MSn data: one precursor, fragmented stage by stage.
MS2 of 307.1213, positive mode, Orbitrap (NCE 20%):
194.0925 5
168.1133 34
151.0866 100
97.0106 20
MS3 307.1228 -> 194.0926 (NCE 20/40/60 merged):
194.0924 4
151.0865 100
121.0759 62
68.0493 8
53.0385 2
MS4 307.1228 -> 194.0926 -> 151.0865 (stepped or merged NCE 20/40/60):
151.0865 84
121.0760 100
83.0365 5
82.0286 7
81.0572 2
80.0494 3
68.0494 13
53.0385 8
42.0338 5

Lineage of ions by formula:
C14H19N4O2S+ -(C5H7NS)-> C9H12N3O2+ -(CHNO)-> C8H11N2O+
Q: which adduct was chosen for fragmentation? [M+H]+. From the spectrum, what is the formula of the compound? C14H18N4O2S. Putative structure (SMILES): c1ccc(CNC(=O)NCc2nn(C)c3c2COCC3)s1.
